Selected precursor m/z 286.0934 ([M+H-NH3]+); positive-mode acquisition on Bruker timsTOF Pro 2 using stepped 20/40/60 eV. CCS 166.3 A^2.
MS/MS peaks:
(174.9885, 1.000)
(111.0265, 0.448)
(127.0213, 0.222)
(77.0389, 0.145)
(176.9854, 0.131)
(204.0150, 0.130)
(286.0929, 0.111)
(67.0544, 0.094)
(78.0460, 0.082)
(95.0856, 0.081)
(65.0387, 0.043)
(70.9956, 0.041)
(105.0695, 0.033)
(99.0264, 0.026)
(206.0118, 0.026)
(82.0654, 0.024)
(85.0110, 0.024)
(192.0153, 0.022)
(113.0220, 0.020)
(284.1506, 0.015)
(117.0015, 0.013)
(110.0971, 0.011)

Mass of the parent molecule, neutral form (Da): 302.1123. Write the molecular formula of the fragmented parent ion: C13H20NO2S2+. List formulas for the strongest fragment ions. 204.0150 C7H10NO2S2+; 174.9885 C6H7O2S2+; 111.0265 C6H7S+. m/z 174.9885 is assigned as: C6H7O2S2+. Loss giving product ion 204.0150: C6H10. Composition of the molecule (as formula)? C13H22N2O2S2. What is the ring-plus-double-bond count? 4. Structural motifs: primary amine; sulfonamide; thiophene. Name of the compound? N-[(1-aminocyclohexyl)methyl]-2,5-dimethylthiophene-3-sulfonamide. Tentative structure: Cc1cc(S(=O)(=O)NCC2(N)CCCCC2)c(C)s1.
